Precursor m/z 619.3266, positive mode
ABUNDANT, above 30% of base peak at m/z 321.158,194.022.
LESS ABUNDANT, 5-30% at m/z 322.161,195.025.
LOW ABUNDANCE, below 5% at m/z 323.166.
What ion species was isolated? [2M+Na]+
Determine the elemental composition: C18H22N2O2
Can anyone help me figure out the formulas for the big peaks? 321.158 C18H22N2NaO2+, 194.022 C10H5NNaO2+
Structural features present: amide; benzene ring; pyridine
Putative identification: N-cycloheptyl-N-methyl-2-oxo-1,2-dihydroquinoline-3-carboxamide
What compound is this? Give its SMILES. CN(C(=O)c1cc2ccccc2[nH]c1=O)C1CCCCCC1
MS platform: Bruker timsTOF Pro 2
Collision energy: 60 eV
CCS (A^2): 261.5
